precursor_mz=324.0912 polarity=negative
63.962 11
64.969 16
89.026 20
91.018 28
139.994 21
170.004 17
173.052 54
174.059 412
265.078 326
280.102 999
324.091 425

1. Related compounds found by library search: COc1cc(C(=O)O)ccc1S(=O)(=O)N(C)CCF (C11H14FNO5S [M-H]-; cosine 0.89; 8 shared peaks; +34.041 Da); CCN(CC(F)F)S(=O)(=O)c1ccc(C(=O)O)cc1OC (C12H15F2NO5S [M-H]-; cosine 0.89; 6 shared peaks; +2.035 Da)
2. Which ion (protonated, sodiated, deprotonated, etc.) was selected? [M-H]-
3. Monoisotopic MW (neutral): 325.0984
4. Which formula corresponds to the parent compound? C15H19NO5S
5. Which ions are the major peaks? 280.102 C14H18NO3S-, 265.078 C13H15NO3S-, 174.059 C7H12NO2S-
6. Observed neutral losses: CO2 (carbon dioxide) to 280.102
7. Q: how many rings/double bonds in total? 7
8. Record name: rac-4-{[(1R,6S)-bicyclo[4.1.0]heptan-2-yl]sulfamoyl}-3-methoxybenzoic acid
9. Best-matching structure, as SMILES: c1(C(=O)O)ccc(S(=O)(=O)NC2CCCC3CC32)c(OC)c1
10. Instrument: Bruker timsTOF Pro 2
11. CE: 20/40/60 eV combined
12. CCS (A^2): 190.9
